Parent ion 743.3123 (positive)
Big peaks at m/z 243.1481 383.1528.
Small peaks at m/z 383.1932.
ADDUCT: [2M+Na]+
FORMULA: C18H24N4O2S
INSTRUMENT: Bruker timsTOF Pro 2
COLLISION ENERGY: 20/40/60 eV combined
CCS: 280.5
